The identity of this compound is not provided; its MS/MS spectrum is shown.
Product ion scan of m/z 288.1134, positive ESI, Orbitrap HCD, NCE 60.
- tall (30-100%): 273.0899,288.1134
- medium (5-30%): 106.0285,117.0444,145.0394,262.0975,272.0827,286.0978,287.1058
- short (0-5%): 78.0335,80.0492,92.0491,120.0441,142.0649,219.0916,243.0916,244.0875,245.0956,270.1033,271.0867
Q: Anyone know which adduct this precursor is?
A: [M+H]+
Q: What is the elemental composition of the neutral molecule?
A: C18H13N3O
Q: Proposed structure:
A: O=c1c2cnccc2cc2n1CCc1c-2[nH]c2ccccc12
Q: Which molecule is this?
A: Parvine
